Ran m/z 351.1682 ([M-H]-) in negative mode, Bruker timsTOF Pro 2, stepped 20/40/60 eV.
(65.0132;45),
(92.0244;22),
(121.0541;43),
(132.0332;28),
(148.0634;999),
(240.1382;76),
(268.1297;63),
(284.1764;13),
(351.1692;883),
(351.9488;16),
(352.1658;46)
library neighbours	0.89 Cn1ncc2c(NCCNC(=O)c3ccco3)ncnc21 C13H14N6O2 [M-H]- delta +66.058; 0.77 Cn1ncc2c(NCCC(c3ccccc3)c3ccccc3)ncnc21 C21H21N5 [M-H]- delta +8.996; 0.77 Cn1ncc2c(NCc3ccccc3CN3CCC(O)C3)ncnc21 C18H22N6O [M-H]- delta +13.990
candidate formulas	C17H28N4S2 (-0.2 ppm), C18H34Cl2S (-1.0 ppm), C17H20N8O (-1.5 ppm), C19H26F2N2S (-8.5 ppm), C12H20N10O3 (+9.9 ppm); 49 CHNOPSFCl formulas within 10 ppm
formula	C17H20N8O
precursor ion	C17H19N8O-
fragments	268.1297 C13H14N7-; 148.0634 C6H6N5-; 65.0132 C3HN2-
groups	lactam; pyrazole; pyrimidine
smiles	Cn1nccc1C1C(Nc2ncnc3c2cnn3C)CC(=O)N1C1CC1
